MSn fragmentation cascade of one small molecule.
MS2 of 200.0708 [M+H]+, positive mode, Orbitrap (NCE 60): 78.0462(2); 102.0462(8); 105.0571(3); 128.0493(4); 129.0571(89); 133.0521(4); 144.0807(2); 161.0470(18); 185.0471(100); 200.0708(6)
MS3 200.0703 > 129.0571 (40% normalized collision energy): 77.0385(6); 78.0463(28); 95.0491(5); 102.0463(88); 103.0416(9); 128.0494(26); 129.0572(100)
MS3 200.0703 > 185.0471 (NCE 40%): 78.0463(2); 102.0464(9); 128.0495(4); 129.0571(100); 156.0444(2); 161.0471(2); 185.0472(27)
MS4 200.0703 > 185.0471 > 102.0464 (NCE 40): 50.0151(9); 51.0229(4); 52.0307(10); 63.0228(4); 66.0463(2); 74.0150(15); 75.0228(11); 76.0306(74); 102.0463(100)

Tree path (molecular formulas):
C12H10NO2+ -(CH3)-> C11H7NO2+
{"formula": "C12H9NO2", "class": "Organoheterocyclic compounds > Quinolines and derivatives > Furanoquinolines", "smiles": "COc1c2ccccc2nc2occc12", "name": "Dictamnine"}
